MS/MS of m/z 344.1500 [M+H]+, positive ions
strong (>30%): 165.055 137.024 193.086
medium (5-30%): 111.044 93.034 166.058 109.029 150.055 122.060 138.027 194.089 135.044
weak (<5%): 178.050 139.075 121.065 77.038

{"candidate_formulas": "C19H21NO5 (+2.2 ppm), C17H18FN5O2 (-5.0 ppm), C13H30NO3PS2 (+6.6 ppm); 52 CHNOPSFCl formulas within 10 ppm", "formula": "C19H21NO5", "precursor_ion": "C19H22NO5+", "smiles": "O(C)C(=O)c1ccc(NC(=O)c2ccc(OCC)c(OCC)c2)cc1", "instrument": "Bruker timsTOF Pro 2", "collision_energy": "40 eV", "ccs": "191.9"}
